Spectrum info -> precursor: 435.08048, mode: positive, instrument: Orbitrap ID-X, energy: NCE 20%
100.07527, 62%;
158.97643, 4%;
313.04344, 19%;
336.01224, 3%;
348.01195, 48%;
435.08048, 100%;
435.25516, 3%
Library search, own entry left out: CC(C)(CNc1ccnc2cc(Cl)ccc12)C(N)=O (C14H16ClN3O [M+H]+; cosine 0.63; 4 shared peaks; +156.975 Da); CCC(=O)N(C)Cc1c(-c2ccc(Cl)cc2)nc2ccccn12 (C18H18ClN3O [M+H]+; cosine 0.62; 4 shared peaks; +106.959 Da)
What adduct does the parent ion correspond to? [M+H]+
Deduce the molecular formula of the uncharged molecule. C20H20Cl2N4OS
Structure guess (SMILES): c1ccc(-n2c(CN3CCOCC3)nnc2SCc2c(Cl)cccc2Cl)cc1
